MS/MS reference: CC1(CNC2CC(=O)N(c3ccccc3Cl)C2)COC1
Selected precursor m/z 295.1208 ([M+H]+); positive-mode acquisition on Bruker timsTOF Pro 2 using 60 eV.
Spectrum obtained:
x:75.0235 | h:12 | label:C6H3+;
x:77.0395 | h:29 | label:C6H5+;
x:91.0541 | h:10 | label:C7H7+;
x:96.0802 | h:9 | label:C6H10N+;
x:111.0004 | h:76 | label:C6H4Cl+;
x:114.0916 | h:19 | label:C6H12NO+;
x:116.0490 | h:9 | label:C8H6N+;
x:117.0580 | h:100 | label:C8H7N+;
x:118.0640 | h:73 | label:C8H8N+;
x:130.0651 | h:82 | label:C9H8N+;
x:138.0107 | h:64 | label:C7H5ClN+;
x:140.0257 | h:84 | label:C7H7ClN+;
x:145.0778 | h:20;
x:154.0430 | h:15 | label:C8H9ClN+;
x:179.0375 | h:10 | label:C9H8ClN2+
